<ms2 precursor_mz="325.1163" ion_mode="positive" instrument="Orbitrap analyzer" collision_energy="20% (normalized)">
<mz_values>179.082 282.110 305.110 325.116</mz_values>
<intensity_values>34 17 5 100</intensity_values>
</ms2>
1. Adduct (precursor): [M+H]+
2. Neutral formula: C16H15F3N2O2
3. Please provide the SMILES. CN1C(=O)NC(c2cccc(C(F)(F)F)c2)C2=C1CCCC2=O
4. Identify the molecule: 1-methyl-4-[3-(trifluoromethyl)phenyl]-4,6,7,8-tetrahydroquinazoline-2,5(1H,3H)-dione
